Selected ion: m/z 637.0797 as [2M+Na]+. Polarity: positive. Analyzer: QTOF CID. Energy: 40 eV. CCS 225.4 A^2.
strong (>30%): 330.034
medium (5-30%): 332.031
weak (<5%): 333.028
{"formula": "C13H13N3O2S2", "fragments": "330.034 C13H13N3NaO2S2+", "rdbe": "9"}
